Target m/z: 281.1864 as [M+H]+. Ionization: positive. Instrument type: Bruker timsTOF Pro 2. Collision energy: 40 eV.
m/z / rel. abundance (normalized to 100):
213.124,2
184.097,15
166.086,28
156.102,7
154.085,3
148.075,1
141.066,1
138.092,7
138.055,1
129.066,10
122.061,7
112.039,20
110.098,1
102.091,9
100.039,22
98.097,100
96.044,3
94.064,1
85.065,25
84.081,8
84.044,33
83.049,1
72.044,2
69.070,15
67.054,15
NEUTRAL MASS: 280.1787
PRECURSOR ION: C15H25N2O3+
FRAGMENTS: 166.086 C9H12NO2+, 98.097 C6H12N+, 84.044 C4H6NO+
FORMULA: C15H24N2O3
RDBE: 5
GROUPS: amide; lactam
SMILES: C1CCC(CNC(=O)C2CC(=O)N(C3CCCC3)C2)O1
